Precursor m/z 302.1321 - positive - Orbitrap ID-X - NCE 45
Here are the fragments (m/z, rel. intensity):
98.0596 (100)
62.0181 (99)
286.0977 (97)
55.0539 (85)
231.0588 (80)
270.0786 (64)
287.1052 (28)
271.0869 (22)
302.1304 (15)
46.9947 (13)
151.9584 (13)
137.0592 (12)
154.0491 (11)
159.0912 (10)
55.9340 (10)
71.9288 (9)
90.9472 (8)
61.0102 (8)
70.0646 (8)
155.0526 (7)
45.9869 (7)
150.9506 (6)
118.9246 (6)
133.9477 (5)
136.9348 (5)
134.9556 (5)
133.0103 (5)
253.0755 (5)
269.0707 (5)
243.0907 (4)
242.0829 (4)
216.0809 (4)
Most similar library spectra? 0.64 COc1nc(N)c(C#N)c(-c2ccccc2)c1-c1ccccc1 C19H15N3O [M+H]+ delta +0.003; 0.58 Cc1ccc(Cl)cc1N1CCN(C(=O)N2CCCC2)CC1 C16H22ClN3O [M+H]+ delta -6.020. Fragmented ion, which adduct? [M+H]+. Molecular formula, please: C16H19N3OS. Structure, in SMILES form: C1CCCN1C(=O)c1sc(N(C)C)nc1-c1ccccc1.
